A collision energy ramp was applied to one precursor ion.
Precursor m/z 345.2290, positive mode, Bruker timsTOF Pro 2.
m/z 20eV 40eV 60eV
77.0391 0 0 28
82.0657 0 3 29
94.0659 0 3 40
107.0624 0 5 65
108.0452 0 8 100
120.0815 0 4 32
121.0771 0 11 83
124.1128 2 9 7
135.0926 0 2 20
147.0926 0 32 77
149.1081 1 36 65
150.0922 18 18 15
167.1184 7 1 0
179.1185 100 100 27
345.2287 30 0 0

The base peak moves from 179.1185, C10H15N2O+, at the lowest energy to 108.0452, C6H6NO+, at the highest.
What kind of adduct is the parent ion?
[M+H]+
Predicted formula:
C19H28N4O2
Molecular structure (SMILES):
COCCn1ncc2c1C(NC(=O)c1ccn(C(C)C)c1C)CCC2
